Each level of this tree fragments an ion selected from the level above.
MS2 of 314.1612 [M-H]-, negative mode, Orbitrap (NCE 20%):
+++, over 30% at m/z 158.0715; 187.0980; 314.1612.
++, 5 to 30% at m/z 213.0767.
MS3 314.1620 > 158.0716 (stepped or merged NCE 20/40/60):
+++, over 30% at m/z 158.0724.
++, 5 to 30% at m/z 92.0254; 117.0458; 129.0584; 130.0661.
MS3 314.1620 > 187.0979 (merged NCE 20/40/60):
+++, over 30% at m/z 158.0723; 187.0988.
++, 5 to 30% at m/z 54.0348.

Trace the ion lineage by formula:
C16H20N5O2- -(C7H12N2O2)-> C9H8N3-
C16H20N5O2- -(C6H9NO2)-> C10H11N4-
FORMULA: C16H21N5O2
SMILES: n1ccc(-c2ccc(CNC(=O)NC3CCOCC3)cn2)n1C
